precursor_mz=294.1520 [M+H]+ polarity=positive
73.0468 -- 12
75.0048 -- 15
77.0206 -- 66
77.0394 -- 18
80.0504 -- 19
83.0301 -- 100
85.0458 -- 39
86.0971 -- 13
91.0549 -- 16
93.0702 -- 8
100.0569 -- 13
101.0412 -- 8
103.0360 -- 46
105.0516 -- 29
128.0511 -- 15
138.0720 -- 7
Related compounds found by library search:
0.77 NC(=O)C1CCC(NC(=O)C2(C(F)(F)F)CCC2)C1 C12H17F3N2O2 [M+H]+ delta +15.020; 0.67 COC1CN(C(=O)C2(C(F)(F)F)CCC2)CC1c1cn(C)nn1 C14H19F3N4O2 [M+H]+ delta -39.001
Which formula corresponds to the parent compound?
C13H21F2NO4
Which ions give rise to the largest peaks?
103.0360 C5H5F2+; 85.0458 C5H6F+; 77.0206 C3H3F2+
In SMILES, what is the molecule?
CCC(CC)(NC(=O)C(F)(F)C1(O)CCC1)C(=O)OC
Instrument:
Bruker timsTOF Pro 2
Energy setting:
60 eV
CCS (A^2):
159.7
